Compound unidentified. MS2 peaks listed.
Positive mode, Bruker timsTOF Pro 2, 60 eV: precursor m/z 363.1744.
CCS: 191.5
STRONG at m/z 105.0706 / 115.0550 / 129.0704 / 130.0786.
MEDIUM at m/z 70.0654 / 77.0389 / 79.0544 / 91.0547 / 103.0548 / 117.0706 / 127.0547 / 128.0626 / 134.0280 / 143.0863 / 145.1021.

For [M+H]+ the neutral molecule weighs 363.1744 - 1.0073 = 362.1671.
Of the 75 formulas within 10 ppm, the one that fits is C19H26N2O3S (+2.0 ppm, RDBE 8).
Observed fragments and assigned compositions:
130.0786 C10H10+, loss of C9H17N2O3S
129.0704 C10H9+, loss of C9H18N2O3S
128.0626 C10H8+, loss of C9H19N2O3S
117.0706 C9H9+, loss of C10H18N2O3S
115.0550 C9H7+, loss of C10H20N2O3S
105.0706 C8H9+, loss of C11H18N2O3S
91.0547 C7H7+, loss of C12H20N2O3S; benzyl/tropylium
Note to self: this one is Cc1ccccc1C1CC(N(C(=O)CN2CCCS2(=O)=O)C2CC2)C1, C19H26N2O3S.
